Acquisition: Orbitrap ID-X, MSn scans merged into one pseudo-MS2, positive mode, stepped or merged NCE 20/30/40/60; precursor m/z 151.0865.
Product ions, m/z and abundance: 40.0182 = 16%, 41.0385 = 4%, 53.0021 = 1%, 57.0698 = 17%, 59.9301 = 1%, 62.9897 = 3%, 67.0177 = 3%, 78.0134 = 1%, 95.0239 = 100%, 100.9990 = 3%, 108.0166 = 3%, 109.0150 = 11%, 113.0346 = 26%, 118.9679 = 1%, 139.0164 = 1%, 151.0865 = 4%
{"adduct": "[M+H-H2O]+", "formula": "C8H12N2O2", "fragments": "95.0239 C4H3N2O+, 57.0698 C4H9+, 41.0385 C3H5+", "smiles": "C(=O)(O)c1ccn(CC(C)C)n1", "name": "1-ISOBUTYL-1H-PYRAZOLE-3-CARBOXYLIC ACID"}
